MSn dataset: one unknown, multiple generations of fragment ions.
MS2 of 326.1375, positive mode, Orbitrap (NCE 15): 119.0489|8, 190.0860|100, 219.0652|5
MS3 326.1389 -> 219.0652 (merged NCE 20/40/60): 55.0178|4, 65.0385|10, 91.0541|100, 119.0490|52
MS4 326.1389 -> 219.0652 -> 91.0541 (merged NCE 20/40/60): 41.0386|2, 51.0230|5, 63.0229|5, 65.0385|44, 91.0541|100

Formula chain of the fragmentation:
C19H20NO4+ -(C7H9N)-> C12H11O4+ -(C5H4O4)-> C7H7+
Precursor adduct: [M+H]+
Formula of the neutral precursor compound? C19H19NO4
Annotation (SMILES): Cc1ccccc1NC(=O)CCC(=O)OCC(=O)c1ccccc1
Which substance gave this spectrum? 2-oxo-2-phenylethyl 4-oxo-4-(2-toluidino)butanoate
